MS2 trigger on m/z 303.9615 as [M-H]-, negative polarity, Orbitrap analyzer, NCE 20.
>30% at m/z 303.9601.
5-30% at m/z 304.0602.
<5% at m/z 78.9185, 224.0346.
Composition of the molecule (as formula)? C13H8BrNO3
